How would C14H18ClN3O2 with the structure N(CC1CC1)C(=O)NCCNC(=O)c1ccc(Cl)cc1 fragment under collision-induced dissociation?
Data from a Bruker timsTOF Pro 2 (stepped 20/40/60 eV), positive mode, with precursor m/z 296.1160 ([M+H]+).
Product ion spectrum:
strong	111.000 [C6H4Cl+], 138.995 [C7H4ClO+], 182.037 [C9H9ClNO+]
medium	75.023 [C6H3+], 199.064 [C9H12ClN2O+]
weak	72.081 [C4H10N+], 115.086 [C5H11N2O+], 225.045 [C10H10ClN2O2+]
Collision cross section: 174.5
